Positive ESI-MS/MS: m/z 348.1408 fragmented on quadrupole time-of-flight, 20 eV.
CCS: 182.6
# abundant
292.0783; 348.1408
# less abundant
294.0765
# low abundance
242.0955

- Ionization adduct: [M+Na]+
- Which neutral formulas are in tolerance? C17H24FNO2S (+1.2 ppm), C14H25F2NO3S (-2.3 ppm), C12H20ClN9 (-4.4 ppm), C12H19N7O4 (+5.3 ppm); 31 CHNOPSFCl formulas within 10 ppm
- Elemental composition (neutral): C17H24FNO2S
- What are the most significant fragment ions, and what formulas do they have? 292.0783 C13H16FNNaO2S+
- Assigned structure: CC(C)(C)S(=O)CCNC(=O)C1(c2cccc(F)c2)CCC1
